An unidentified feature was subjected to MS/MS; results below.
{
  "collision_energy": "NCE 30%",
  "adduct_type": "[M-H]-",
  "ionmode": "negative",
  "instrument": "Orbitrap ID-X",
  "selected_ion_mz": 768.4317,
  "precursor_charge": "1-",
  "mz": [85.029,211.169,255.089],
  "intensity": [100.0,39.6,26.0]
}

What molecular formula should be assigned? C43H63NO11
In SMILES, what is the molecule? COC1CC(OC2C(C)=CCC3CC(CC4(CCC(C)C(C5CCCCC5)O4)O3)OC(=O)C3C=C(C)C(=NO)C4OCC(=CC=CC2C)C34O)OC(C)C1O
What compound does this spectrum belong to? selamectin
